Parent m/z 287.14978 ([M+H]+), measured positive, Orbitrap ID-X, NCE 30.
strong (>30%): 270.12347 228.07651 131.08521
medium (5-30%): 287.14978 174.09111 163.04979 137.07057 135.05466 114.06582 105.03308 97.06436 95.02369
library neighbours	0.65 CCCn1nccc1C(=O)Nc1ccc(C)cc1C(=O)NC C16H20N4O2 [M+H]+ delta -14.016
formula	C15H18N4O2
smiles	Cc1ccc(C(N)=O)cc1NC(=O)c1cnn(C(C)C)c1
